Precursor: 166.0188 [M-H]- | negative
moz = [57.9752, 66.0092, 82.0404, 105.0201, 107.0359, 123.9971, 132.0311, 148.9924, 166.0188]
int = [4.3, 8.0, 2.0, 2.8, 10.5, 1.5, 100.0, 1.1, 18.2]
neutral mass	167.0266
formula	C5H5N5S
fragments	132.0311 C5H2N5-
np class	Alkaloids > Pseudoalkaloids
groups	thiol, imidazole, pyrimidine
name	6-Thioguanine
smiles	c1nc2nc(N)nc(S)c2[nH]1
reported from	Paris polyphylla
instrument	Orbitrap ID-X
collision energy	30% (normalized)
